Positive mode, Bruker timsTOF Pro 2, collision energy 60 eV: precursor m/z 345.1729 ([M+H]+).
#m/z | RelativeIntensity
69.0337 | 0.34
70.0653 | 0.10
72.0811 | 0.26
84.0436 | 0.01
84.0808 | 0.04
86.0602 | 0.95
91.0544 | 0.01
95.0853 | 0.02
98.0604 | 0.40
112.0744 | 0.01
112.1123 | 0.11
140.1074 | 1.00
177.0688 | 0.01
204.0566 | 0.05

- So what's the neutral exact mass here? 344.1649
- Precursor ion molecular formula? C18H22FN4O2+
- Label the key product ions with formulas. 140.1074 C8H14NO+; 98.0604 C5H8NO+; 86.0602 C4H8NO+
- Annotate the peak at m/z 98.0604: C5H8NO+
- What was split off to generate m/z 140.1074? C10H8FN3O
- Do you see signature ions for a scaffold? 72.0811 = valine immonium, 70.0653 = pyrrolinium (proline/pyrrolidine immonium)
- Which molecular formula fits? C18H21FN4O2
- rdbe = 10
- Does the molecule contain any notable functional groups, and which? amide, lactam, benzene ring, pyrazole, aryl fluoride
- Which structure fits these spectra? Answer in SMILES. Fc1cc(NC(=O)C(C(C)C)N2CCCC2=O)ccc1-n1cccn1
